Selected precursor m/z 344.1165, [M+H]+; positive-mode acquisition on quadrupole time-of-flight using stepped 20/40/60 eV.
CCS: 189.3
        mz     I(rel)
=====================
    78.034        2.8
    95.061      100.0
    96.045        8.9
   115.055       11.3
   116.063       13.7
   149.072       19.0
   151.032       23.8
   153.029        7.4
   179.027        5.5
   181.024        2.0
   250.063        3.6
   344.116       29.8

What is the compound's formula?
C18H18ClN3O2
Structure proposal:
O=C(CCNC(=O)C1(c2ccc(Cl)cc2)CC1)Nc1ccncc1
